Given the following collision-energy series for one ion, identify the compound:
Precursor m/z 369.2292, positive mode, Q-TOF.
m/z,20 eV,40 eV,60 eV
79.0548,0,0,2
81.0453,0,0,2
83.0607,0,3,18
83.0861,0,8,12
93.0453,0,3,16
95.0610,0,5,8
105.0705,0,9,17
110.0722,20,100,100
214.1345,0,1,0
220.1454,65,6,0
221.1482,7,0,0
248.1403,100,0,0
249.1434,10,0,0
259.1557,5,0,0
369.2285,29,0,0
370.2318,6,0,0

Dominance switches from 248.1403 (C13H18N3O2+) to 110.0722 (C5H8N3+) across the collision energy range.
Q: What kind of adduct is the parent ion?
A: [M+H]+
Q: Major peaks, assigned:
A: 248.1403 C13H18N3O2+; 220.1454 C12H18N3O+; 110.0722 C5H8N3+; 105.0705 C8H9+; 93.0453 C5H5N2+; 83.0861 C6H11+; 83.0607 C4H7N2+
Q: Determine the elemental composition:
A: C21H28N4O2
Q: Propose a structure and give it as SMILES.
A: O=C(NCc1ccc(C)cc1)C(Cc1c[nH]cn1)NC(=O)C1CCCCC1
